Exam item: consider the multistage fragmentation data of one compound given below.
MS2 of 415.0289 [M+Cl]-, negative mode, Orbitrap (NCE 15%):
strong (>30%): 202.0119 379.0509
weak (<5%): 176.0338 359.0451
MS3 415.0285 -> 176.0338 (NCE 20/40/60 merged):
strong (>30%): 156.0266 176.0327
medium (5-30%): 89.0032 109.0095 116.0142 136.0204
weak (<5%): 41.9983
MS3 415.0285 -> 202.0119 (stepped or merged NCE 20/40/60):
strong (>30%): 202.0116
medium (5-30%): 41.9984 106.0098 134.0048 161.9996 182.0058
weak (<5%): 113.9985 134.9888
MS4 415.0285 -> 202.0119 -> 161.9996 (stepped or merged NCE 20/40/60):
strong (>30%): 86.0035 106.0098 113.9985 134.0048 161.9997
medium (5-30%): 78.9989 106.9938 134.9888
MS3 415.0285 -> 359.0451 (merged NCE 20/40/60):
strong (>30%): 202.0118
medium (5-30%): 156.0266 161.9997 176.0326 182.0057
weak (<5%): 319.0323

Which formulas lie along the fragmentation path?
C15H10ClF6N2O3- -(C7H7ClF3NO)-> C8H3F3NO2- -(F2H2)-> C8HFNO2-
C15H10ClF6N2O3- -(ClFH2)-> C15H8F5N2O3-
formula	C15H10F6N2O3
smiles	O=C(Nc1cc(C(F)(F)F)ccc1O)Nc1cc(C(F)(F)F)ccc1O
